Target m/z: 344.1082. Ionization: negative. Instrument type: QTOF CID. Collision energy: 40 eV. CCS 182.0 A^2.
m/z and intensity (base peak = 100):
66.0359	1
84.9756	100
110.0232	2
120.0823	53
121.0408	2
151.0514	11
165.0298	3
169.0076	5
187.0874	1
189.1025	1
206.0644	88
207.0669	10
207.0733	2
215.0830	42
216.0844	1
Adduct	[M-H]-
Formula	C17H19N3O3S
Smiles	c1(NC(=O)C2CSCN2C(=O)c2cc(C)no2)ccc(C)cc1C
